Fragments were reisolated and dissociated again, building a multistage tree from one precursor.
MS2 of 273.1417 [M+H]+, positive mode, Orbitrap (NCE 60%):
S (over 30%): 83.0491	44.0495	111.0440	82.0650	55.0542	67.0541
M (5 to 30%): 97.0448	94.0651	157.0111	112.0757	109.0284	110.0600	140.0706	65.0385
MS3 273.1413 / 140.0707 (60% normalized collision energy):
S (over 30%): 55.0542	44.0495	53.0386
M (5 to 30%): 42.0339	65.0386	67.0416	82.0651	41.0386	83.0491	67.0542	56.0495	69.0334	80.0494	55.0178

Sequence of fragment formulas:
C13H19F2N2O2+, minus C6H9F2N gives C7H10NO2+
What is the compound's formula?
C13H18F2N2O2
Structure, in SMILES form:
C1NCC2COCC12C(=O)NC1CC2(C1)CC2(F)F
